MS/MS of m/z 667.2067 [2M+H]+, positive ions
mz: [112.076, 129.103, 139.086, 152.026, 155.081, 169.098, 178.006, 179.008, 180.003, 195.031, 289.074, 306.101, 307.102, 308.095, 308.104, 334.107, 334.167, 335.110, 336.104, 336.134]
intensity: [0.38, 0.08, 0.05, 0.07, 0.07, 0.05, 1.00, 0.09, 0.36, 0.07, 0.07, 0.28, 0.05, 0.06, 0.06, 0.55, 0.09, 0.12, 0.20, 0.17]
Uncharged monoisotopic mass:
333.0993
Determine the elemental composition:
C15H16ClN5O2
Identify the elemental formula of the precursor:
C30H33Cl2N10O4+
Annotation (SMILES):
CC1NC(=O)CCC1NC(=O)c1cn(-c2ccccc2Cl)nn1
Identity:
1-(2-chlorophenyl)-N-(2-methyl-6-oxopiperidin-3-yl)-1H-1,2,3-triazole-4-carboxamide
Instrument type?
Bruker timsTOF Pro 2
Which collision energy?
40 eV
Collision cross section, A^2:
248.3
